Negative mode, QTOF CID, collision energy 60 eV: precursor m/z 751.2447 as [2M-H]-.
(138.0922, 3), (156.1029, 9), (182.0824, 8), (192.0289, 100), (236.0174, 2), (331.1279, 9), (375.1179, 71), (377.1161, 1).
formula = C19H21FN2O3S
precursor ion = C38H41F2N4O6S2-
fragments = 192.0289 C10H7FNS-; 182.0824 C9H12NO3-; 156.1029 C8H14NO2-
rdbe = 10
smiles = O=C(O)CCC1CCCCN1C(=O)c1cnc(Cc2ccc(F)cc2)s1
